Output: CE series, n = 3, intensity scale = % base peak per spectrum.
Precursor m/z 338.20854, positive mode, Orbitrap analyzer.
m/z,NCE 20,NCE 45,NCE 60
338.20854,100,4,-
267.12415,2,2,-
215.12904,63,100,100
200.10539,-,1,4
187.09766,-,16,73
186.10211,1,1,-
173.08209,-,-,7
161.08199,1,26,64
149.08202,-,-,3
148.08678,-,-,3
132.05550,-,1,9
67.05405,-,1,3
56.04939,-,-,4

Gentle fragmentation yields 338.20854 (C18H24N7+) as the main ion, while stronger fragmentation makes 215.12904 (C12H15N4+) the main ion.
adduct	[M+H]+
fragments	215.12904 C12H15N4+; 187.09766 C10H11N4+; 161.08199 C8H9N4+
formula	C18H23N7
smiles	Cc1cnc(N(C)C2CCCN(c3ncnc4c3ccn4C)C2)nc1
